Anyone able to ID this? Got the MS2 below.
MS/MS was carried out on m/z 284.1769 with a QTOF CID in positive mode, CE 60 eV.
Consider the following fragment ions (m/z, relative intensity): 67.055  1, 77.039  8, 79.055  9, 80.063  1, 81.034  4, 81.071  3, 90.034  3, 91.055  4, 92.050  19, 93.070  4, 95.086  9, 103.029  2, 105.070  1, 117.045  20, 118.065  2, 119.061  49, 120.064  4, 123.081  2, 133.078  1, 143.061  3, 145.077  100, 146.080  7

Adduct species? [M+H]+. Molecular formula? C17H21N3O. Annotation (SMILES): C(=O)(NCc1cn2c(C)cccc2n1)C1C2CCCCC21.
